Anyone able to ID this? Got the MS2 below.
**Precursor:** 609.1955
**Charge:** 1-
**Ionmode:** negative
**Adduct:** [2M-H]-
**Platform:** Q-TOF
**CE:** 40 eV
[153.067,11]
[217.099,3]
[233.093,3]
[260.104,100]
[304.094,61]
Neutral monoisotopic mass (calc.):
305.1012
Parent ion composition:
C28H29N6O10-
Which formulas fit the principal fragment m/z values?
304.094 C14H14N3O5-; 260.104 C13H14N3O3-; 153.067 C7H9N2O2-
Annotate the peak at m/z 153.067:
C7H9N2O2-
Give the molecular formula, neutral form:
C14H15N3O5
Unsaturation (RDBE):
9
What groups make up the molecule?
carboxylic acid, amide, imide, pyridine
Compound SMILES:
CC(C)N1C(=O)CC(NC(=O)c2ccc(C(=O)O)nc2)C1=O
